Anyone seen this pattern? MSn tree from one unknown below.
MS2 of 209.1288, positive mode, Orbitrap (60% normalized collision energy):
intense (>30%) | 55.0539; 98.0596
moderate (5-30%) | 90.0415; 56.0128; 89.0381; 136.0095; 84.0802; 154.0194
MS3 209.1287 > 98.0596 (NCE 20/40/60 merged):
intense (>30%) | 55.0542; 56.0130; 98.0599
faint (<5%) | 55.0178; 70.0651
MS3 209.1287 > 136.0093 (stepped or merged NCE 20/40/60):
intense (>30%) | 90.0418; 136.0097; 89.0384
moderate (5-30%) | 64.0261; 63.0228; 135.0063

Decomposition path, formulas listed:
C11H17N2O2+ -(C6H9NO)-> C5H8NO+
adduct	[M+H-H2O]+
formula	C11H18N2O3
smiles	C1CCC(C(=O)O)CN1C(=O)N1CCCC1
